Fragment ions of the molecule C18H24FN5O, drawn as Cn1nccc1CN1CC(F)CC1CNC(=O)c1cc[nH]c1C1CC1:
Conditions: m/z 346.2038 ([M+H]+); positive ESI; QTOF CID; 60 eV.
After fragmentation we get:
strong (>30%): 79.055 95.061 [C5H7N2+] 106.066 [C7H8N+]
medium (5-30%): 77.039 134.061 [C8H8NO+]
weak (<5%): 105.058
